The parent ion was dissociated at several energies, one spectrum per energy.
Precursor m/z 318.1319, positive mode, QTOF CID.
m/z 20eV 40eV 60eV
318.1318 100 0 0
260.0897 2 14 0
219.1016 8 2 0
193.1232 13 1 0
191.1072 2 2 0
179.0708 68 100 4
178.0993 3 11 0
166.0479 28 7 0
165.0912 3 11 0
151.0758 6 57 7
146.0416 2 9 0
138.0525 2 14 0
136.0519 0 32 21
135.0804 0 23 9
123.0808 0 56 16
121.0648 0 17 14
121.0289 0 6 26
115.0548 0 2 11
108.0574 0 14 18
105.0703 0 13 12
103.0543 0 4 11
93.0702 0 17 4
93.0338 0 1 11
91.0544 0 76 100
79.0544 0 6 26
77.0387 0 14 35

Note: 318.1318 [C15H19F3NO3+] is the top peak at low CE, replaced by 91.0544 [C7H7+] once the energy is high.
Question: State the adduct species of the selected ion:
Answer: [M+H]+
Question: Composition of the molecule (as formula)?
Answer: C15H18F3NO3
Question: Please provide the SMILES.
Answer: C=CCN(CC(F)(F)F)C(=O)c1cc(OC)c(C)c(OC)c1
